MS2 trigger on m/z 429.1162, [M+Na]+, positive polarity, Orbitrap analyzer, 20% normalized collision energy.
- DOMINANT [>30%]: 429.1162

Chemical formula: C22H19FN4OS.
